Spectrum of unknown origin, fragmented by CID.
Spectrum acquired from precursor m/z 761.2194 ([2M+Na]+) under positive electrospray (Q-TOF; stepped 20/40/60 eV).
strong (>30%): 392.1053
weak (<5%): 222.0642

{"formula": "C19H19N3O3S", "smiles": "c1ccc2cccc(NC(=O)CNS(=O)(=O)c3cc(C)ccc3C)c2n1"}
